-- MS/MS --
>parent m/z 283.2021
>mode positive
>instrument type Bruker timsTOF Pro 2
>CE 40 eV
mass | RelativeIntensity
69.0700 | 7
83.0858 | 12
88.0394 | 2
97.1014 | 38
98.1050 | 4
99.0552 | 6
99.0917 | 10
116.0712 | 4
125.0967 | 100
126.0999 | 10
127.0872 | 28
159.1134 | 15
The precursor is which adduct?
[M+H]+
State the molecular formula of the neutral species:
C15H26N2O3
Annotation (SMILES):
COC(=O)N1CCCN(C(=O)C2C(C)(C)C2(C)C)CC1
